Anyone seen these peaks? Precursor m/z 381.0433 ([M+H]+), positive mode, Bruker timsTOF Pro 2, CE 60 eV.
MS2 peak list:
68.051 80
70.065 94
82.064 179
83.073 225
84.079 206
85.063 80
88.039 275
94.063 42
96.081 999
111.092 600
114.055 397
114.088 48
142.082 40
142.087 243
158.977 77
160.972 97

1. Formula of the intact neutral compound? C14H18Cl2N2O4S
2. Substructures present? carboxylic acid; tertiary amine; sulfonamide; benzene ring; piperidine; aryl chloride
3. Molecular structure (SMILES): Cc1ccc(Cl)c(S(=O)(=O)NC2CCN(CC(=O)O)CC2)c1Cl
